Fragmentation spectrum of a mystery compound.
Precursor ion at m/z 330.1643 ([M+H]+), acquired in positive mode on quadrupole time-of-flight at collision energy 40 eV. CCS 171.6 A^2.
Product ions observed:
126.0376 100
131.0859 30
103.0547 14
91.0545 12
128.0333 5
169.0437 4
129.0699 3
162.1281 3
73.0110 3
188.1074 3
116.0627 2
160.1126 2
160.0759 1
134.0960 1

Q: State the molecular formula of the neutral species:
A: C18H23N3OS
Q: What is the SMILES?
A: Cc1csc(C(C)NC(=O)N(C)CC2(c3ccccc3)CC2)n1
Q: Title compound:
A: 3-methyl-1-[1-(4-methyl-1,3-thiazol-2-yl)ethyl]-3-[(1-phenylcyclopropyl)methyl]urea
